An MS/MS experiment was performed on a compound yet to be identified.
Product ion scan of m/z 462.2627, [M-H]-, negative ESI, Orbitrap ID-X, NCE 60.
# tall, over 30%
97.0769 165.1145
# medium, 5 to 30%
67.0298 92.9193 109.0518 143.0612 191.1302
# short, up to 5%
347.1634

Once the [M-H]- adduct is accounted for, M = 462.2627 + 1.0073 = 463.2700 Da.
Candidate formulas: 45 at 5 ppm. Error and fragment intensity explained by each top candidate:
C25H33N7O2 +0.9 ppm, 98%
C20H36F3N7S -1.1 ppm, 98%
C22H34FN7O3 -1.6 ppm, 98%
Tie-break: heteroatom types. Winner C25H33N7O2 (+0.9 ppm, RDBE 13); runner-up C20H36F3N7S needs more element kinds.
Interpreting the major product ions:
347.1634 C19H19N6O-, loss of C6H13NO
191.1302 C10H15N4-, loss of C15H17N3O2
165.1145 C8H13N4-, loss of C17H19N3O2
143.0612 C9H7N2-, loss of C16H25N5O2
67.0298 C3H3N2-, loss of C22H29N5O2
Result: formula C25H33N7O2, SMILES CCCCNc1ncc(C(=O)NCc2ccc(-n3ccnc3)cc2)c(NC2CCC(O)CC2)n1
Class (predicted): Imidazoles
